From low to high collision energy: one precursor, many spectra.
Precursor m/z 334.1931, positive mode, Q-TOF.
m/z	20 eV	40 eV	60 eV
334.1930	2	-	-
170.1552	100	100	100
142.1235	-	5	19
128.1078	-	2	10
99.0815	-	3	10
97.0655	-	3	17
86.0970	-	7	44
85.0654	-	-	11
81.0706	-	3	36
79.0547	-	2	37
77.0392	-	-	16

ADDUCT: [M+H]+
FRAGMENTS: 170.1552 C10H20NO+; 142.1235 C8H16NO+; 97.0655 C6H9O+; 86.0970 C5H12N+; 85.0654 C5H9O+; 81.0706 C6H9+; 79.0547 C6H7+
FORMULA: C18H24FN3O2
SMILES: CCCN(Cc1nc(-c2ccccc2F)no1)CC1CCCCO1
